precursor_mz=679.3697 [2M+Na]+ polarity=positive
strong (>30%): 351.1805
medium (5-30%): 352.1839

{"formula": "C18H24N4O2", "instrument": "Bruker timsTOF Pro 2", "collision_energy": "40 eV", "ccs": "265.7"}
